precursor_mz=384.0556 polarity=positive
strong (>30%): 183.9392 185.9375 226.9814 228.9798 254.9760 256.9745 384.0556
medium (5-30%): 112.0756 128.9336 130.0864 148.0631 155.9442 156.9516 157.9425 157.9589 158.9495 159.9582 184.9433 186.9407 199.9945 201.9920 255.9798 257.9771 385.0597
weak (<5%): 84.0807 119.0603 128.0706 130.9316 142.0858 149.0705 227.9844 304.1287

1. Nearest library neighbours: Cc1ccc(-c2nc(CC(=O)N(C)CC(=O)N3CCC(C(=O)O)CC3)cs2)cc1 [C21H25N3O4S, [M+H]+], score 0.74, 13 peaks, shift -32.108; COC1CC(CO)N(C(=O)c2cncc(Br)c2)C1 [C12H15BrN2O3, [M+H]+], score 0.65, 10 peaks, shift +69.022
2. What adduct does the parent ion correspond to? [M+H]+
3. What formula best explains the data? C15H18BrN3O4
4. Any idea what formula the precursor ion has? C15H19BrN3O4+
5. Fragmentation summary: 254.9760 C9H8BrN2O2+; 226.9814 C8H8BrN2O+; 183.9392 C6H3BrNO+
6. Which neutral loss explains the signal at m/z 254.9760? C6H11NO2
7. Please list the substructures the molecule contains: carboxylic acid; amide; pyridine; piperidine; aryl bromide
8. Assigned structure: CN(CC(=O)N1CCC(C(=O)O)CC1)C(=O)c1ccncc1Br
9. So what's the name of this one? 1-{2-[1-(3-bromopyridin-4-yl)-N-methylformamido]acetyl}piperidine-4-carboxylic acid
10. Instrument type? Bruker timsTOF Pro 2
11. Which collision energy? stepped 20/40/60 eV
12. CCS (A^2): 171.1
